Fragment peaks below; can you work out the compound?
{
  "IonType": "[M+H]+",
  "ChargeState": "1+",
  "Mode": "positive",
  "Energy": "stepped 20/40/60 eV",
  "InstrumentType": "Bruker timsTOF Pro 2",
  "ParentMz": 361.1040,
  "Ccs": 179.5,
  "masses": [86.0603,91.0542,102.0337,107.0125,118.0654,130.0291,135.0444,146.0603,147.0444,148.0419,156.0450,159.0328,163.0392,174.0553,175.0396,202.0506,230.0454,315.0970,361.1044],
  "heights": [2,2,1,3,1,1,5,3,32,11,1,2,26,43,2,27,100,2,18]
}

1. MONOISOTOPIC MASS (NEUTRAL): 360.0958
2. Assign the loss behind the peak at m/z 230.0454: C5H9NO3
3. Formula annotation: C17H16N2O7
4. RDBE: 11
5. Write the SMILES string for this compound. O=C(O)C1CN(C(=O)c2ncoc2-c2ccc3c(c2)OCCO3)CCO1
